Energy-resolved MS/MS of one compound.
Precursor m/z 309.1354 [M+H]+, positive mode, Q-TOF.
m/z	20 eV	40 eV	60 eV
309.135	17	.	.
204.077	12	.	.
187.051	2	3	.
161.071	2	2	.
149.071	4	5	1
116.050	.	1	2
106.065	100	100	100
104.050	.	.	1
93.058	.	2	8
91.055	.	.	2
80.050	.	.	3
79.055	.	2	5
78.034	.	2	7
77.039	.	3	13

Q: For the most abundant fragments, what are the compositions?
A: 204.077 C10H10N3O2+; 106.065 C7H8N+; 77.039 C6H5+
Q: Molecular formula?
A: C17H16N4O2
Q: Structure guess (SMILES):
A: O=C(NCCc1ccncc1)Nc1cc(-c2ccccc2)on1
